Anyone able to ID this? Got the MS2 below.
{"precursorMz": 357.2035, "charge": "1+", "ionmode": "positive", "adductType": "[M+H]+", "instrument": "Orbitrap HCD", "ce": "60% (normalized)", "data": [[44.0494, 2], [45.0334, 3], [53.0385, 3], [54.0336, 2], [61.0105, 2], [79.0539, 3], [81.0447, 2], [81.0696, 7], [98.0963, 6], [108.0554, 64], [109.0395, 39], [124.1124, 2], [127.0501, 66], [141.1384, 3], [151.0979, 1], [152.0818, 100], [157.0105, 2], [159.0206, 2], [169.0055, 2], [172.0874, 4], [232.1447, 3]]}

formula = C18H24N6O2
smiles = Cc1cn[nH]c1C(=O)N1CCN(C(=O)c2[nH]ncc2C)C2CCCCC21
name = (4aR,8aR)-1,4-bis(4-methyl-1H-pyrazole-3-carbonyl)-decahydroquinoxaline
